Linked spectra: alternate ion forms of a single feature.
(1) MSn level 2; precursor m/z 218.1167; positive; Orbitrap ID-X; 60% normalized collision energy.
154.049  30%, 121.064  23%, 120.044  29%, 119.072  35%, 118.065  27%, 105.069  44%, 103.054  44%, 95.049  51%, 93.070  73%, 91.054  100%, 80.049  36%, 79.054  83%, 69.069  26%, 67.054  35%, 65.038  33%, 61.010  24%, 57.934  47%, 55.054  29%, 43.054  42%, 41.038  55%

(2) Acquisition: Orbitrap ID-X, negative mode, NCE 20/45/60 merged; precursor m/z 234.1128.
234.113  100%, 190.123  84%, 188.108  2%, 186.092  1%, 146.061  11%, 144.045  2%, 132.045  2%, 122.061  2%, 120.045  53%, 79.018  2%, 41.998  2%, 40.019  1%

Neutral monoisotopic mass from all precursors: 235.1200 from 218.1167 as [M+H-H2O]+; 235.1201 from 234.1128 as [M-H]-.
FORMULA	C13H17NO3
FRAGMENTS	from the [M-H]- precursor, 190.123 C12H16NO-, 146.061 C9H8NO-, 120.045 C7H6NO-
SMILES	CC(C)C1CCc2[nH]c(=O)c(C(=O)O)cc2C1
